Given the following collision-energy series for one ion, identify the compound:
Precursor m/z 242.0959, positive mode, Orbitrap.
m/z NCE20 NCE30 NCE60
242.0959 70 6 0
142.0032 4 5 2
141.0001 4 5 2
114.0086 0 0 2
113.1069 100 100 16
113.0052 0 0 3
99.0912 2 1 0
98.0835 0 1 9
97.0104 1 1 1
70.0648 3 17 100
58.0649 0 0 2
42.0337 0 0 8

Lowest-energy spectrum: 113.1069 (C6H13N2+) on top. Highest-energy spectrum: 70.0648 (C4H8N+) on top.
adduct	[M+H]+
fragments	113.1069 C6H13N2+, 70.0648 C4H8N+
formula	C10H15N3O2S
smiles	CN1CCN(Cc2nc(C(=O)O)cs2)CC1
